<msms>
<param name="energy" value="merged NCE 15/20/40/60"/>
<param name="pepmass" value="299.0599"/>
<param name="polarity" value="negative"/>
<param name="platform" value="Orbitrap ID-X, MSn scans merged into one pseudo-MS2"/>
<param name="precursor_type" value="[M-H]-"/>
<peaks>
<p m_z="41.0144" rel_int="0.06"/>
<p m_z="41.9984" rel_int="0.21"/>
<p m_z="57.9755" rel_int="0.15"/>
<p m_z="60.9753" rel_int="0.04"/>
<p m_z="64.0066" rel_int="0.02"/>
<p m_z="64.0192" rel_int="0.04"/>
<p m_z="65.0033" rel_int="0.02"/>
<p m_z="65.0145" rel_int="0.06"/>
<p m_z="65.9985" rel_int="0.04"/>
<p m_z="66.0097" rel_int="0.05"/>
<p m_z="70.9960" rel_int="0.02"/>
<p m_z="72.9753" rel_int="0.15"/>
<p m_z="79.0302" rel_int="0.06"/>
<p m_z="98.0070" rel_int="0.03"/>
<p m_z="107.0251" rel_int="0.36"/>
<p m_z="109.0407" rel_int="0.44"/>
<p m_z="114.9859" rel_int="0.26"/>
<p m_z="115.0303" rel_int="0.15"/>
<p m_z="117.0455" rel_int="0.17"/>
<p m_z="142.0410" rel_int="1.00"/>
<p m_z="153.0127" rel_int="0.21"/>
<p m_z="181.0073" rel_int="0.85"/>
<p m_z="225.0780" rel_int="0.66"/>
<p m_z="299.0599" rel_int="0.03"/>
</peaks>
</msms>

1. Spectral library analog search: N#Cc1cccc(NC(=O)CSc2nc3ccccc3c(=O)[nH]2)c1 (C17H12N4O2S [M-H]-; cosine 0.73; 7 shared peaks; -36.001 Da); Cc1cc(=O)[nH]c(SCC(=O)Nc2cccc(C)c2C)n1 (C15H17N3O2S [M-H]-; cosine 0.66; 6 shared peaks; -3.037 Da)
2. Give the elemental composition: C14H12N4O2S
3. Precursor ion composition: C14H11N4O2S-
4. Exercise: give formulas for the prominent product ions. 181.0073 C7H5N2O2S-, 109.0407 C5H5N2O-, 107.0251 C5H3N2O-
5. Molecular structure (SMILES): Cc1cc(=O)nc(SCC(=O)Nc2ccccc2C#N)[nH]1
